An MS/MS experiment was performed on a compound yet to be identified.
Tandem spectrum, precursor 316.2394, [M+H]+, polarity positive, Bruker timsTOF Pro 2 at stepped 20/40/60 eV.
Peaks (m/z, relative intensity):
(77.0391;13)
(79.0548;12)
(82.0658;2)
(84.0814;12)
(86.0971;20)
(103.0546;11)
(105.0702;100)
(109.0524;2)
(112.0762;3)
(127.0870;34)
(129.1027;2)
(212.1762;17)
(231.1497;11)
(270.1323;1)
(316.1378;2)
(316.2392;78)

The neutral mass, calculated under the [M+H]+ assumption, is 316.2394 - 1.0073 = 315.2321 Da.
Note: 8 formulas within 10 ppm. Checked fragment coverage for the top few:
C16H30FN3O2 -0.3 ppm, 43%
C17H34NO2P -1.9 ppm, 26%
C19H29N3O +3.4 ppm, 99%
C16H33N3OS -7.3 ppm, 43%
C12H26FN9 +8.3 ppm, 66%
Going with C19H29N3O here - most fragments fit it, +3.4 ppm off, RDBE 7.
My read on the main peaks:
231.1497 C14H19N2O+, loss of C5H11N
212.1762 C11H22N3O+, loss of C8H8
127.0870 C6H11N2O+, loss of C13H19N
105.0702 C8H9+, loss of C11H21N3O
103.0546 C8H7+, loss of C11H23N3O
86.0971 C5H12N+, loss of C14H18N2O
84.0814 C5H10N+, loss of C14H20N2O; tetrahydropyridinium (piperidine type)
79.0548 C6H7+, loss of C13H23N3O
77.0391 C6H5+, loss of C13H25N3O; phenyl
With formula C19H29N3O, the structure that explains the spectrum is C=C(C)CN(C)C(=O)NC1CCN(C(C)c2ccccc2)CC1.
